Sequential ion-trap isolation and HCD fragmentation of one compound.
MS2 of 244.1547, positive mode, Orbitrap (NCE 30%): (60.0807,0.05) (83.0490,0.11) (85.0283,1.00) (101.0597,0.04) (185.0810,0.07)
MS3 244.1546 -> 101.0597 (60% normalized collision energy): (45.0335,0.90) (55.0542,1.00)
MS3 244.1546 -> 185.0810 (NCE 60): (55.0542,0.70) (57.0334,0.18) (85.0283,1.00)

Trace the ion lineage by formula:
C12H22NO4+ -(C7H13NO2)-> C5H9O2+
C12H22NO4+ -(C3H9N)-> C9H13O4+
Q: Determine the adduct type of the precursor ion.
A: [M]+
Q: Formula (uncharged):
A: C12H22NO4+
Q: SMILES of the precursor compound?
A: C[N+](C)(C)CC(CC(=O)O)OC(=O)C(C)=CC
Q: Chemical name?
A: Tigloyl-L-carnitine (chloride)
